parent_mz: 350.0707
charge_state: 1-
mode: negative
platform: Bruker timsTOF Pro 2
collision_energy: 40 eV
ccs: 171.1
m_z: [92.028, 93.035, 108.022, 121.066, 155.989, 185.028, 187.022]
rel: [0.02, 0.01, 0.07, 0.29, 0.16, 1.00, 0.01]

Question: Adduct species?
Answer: [M-H]-
Question: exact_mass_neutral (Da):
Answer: 351.0777
Question: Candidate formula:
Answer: C16H17NO6S
Question: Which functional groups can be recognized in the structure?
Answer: carboxylic acid, aniline nitrogen, sulfonamide, benzene ring
Question: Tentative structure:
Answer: CCOc1ccc(S(=O)(=O)Nc2ccc(OCC(=O)O)cc2)cc1
Question: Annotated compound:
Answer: 2-[4-(4-ethoxybenzenesulfonamido)phenoxy]acetic acid
